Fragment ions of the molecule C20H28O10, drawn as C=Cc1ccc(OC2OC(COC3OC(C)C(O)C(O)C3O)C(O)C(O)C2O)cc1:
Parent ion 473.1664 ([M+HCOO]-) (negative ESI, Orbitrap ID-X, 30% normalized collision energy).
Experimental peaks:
Big peaks | 119.050, 59.014, 101.024, 125.024, 103.040, 89.024, 71.014, 163.061
Mid-size peaks | 73.029, 44.998, 119.035, 247.081, 307.102, 85.030, 97.030, 145.051
